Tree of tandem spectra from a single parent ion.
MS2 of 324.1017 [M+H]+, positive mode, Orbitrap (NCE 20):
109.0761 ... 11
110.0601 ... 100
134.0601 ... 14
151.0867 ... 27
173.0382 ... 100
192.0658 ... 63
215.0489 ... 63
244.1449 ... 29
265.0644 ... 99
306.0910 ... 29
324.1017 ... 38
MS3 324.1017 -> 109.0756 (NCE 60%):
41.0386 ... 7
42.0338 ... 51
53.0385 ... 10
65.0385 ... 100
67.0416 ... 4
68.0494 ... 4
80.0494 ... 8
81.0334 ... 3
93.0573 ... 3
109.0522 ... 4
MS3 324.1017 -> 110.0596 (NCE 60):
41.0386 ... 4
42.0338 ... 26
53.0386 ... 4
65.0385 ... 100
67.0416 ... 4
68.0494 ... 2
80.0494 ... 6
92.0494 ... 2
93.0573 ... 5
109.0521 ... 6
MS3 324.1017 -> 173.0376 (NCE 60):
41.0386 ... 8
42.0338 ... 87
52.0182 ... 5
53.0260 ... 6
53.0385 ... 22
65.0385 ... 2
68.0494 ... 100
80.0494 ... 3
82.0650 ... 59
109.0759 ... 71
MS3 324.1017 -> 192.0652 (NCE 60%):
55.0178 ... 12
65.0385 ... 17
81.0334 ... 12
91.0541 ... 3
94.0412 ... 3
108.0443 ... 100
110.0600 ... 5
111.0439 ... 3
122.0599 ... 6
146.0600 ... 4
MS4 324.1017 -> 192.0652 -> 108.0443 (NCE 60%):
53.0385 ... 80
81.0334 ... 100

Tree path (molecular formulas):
C14H18N3O4S+ -(C8H9NO4S)-> C6H9N2+
C14H18N3O4S+ -(C8H10N2O3S)-> C6H8NO+
C14H18N3O4S+ -(C8H9NO2)-> C6H9N2O2S+
Question: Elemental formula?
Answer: C14H17N3O4S
Question: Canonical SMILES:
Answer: CC1=NS(=O)(=O)NC(C)=C1CCC(=O)Nc1ccc(O)cc1
